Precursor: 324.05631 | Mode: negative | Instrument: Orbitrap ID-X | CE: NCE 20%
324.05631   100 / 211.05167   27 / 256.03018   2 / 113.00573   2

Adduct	[M-H]-
Formula	C15H11N5O2S
Groups	amide, benzene ring, furan
Smiles	Cc1nnc2sc(-c3ccc(NC(=O)c4ccco4)cc3)nn12
Name	N-[4-(3-methyl[1,2,4]triazolo[3,4-b][1,3,4]thiadiazol-6-yl)phenyl]-2-furamide
